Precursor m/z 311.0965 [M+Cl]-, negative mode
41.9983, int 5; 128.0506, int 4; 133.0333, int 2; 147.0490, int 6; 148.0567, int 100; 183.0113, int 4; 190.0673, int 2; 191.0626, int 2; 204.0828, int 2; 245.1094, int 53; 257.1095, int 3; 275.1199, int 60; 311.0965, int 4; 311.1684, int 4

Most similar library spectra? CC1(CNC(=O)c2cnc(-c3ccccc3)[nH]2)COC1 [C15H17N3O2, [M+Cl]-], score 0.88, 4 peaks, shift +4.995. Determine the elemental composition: C15H17FN2O2. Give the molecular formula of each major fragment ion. 275.1199 C15H16FN2O2-; 257.1095 C15H14FN2O-; 245.1094 C14H14FN2O-; 148.0567 C9H7FN-; 147.0490 C9H6FN-; 128.0506 C9H6N-; 41.9983 CNO-. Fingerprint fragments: 41.9983 = cyanate. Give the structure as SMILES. Cc1cc(F)cc2[nH]c(C(=O)NC3(CCO)CC3)cc12. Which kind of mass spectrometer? Orbitrap ID-X, MSn scans merged into one pseudo-MS2. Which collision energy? NCE 15/20/40/60 merged.
